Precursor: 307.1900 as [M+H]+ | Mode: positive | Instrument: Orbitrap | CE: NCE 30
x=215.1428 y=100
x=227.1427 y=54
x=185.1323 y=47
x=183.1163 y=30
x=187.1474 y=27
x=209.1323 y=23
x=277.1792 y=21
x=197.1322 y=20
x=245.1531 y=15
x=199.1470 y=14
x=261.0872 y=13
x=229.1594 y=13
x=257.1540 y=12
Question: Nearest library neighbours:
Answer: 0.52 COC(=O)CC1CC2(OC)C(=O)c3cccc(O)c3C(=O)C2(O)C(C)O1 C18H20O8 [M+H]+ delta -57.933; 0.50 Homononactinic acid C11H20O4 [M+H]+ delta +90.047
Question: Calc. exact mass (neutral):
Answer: 306.1831
Question: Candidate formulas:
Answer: C18H26O4 (-1.3 ppm), C12H27N4O3P (+2.1 ppm), C11H23FN6O3 (+3.8 ppm); 9 CHNOPSFCl formulas within 5 ppm
Question: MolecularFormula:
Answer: C18H26O4
Question: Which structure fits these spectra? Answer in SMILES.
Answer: COC(=O)CCC1(C)C(C)=CC(=O)C23COCC2CCCC13
